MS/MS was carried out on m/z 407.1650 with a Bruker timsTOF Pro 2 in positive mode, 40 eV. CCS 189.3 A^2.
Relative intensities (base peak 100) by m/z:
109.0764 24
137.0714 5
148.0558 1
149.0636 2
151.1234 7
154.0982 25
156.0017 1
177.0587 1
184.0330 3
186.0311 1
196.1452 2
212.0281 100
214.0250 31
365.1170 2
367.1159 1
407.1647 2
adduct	[M+H]+
formula	C20H24ClFN4O2
smiles	Cc1nn(C(C)C)c(C)c1CC(=O)NC1CC(=O)N(c2ccc(Cl)c(F)c2)C1
name	N-[1-(4-chloro-3-fluorophenyl)-5-oxopyrrolidin-3-yl]-2-[3,5-dimethyl-1-(propan-2-yl)-1H-pyrazol-4-yl]acetamide
